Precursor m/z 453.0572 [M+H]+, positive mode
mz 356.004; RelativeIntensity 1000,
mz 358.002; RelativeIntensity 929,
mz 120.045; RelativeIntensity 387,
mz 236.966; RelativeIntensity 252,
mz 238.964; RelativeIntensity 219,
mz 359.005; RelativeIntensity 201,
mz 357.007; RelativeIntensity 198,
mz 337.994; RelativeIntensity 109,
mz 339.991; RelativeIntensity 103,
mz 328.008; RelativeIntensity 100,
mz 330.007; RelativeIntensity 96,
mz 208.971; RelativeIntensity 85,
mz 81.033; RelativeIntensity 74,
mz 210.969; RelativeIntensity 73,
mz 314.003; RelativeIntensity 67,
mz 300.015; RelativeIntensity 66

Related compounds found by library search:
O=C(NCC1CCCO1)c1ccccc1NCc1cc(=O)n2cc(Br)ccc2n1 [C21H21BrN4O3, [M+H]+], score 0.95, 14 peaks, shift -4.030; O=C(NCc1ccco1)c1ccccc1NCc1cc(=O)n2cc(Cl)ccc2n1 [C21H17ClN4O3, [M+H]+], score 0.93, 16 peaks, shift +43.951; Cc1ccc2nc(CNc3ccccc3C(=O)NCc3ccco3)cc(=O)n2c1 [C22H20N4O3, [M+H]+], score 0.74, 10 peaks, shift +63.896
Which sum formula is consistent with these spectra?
C21H17BrN4O3
Propose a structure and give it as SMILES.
C(NC(=O)c1ccccc1NCc1cc(=O)n2cc(Br)ccc2n1)c1ccco1
MS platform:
Bruker timsTOF Pro 2
Collision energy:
40 eV
Collision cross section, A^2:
198.3
